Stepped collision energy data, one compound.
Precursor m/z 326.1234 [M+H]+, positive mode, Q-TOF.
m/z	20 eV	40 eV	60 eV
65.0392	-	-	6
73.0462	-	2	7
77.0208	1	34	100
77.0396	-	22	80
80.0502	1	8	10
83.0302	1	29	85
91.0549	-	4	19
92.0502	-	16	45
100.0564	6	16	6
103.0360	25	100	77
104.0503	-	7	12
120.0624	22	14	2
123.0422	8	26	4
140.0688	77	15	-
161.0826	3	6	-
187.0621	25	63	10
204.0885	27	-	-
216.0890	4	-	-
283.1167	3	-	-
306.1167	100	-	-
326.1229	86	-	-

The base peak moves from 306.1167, C14H14F2N5O+, at the lowest energy to 77.0208, C3H3F2+, at the highest.
Fragments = 306.1167 C14H14F2N5O+, 204.0885 C9H10N5O+, 187.0621 C9H7N4O+, 140.0688 C5H9F3N+, 123.0422 C5H6F3+, 120.0624 C5H8F2N+, 103.0360 C5H5F2+, 100.0564 C5H7FN+
Formula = C14H14F3N5O
Smiles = O=C(NCC1CC1C(F)(F)F)Nc1cnn(-c2ccccc2)n1
